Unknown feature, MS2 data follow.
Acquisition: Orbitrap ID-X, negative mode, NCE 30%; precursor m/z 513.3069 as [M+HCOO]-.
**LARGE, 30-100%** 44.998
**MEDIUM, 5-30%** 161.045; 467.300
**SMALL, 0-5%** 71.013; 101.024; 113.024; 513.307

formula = C26H44O7
smiles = O1C(CO)C(O)C(O)C(O)C1OC1CCC2(C)C3CCC4CC3(CCC2C1(C)C)CC4(C)O
